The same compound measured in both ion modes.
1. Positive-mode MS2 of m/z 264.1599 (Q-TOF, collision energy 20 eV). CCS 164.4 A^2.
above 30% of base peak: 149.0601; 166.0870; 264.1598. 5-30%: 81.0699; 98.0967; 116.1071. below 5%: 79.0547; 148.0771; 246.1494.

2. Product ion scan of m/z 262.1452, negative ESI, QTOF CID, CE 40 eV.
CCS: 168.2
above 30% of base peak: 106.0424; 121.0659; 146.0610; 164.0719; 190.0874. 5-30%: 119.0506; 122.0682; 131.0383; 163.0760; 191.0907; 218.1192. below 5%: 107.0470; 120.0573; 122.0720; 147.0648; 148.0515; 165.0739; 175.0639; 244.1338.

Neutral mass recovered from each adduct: 263.1526 from 264.1599 as [M+H]+; 263.1525 from 262.1452 as [M-H]-.
FORMULA: C15H21NO3
FRAGMENTS: from the [M-H]- precursor, 190.0874 C11H12NO2-, 164.0719 C9H10NO2-, 146.0610 C9H8NO-, 121.0659 C8H9O-, 106.0424 C7H6O-
SMILES: CCc1ccc(C(=O)NC2CC(O)C2(C)C)c(O)c1
